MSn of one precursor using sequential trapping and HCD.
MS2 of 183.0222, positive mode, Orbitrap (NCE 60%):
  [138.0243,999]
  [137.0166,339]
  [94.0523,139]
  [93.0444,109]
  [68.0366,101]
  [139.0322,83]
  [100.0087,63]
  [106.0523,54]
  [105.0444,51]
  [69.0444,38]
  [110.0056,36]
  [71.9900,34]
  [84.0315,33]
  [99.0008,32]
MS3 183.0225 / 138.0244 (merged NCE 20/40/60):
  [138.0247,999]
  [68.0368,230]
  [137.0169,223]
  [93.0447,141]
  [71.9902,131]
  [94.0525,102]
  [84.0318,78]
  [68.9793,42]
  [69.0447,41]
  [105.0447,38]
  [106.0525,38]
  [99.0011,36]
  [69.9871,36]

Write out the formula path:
C7H7N2O2S+, minus CHO2 gives C6H6N2S+
- Adduct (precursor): [M+H]+
- Formula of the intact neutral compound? C7H6N2O2S
- Proposed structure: O=C(O)Cc1csc2nccn12
